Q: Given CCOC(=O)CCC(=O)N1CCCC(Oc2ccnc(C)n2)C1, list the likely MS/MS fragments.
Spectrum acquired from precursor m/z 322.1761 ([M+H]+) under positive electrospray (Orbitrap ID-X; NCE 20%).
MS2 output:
INTENSE [above 30% of base peak]: 212.1282 84.0806
MODERATE [5-30%]: 129.0545 166.0862
FAINT [below 5%]: 111.0552
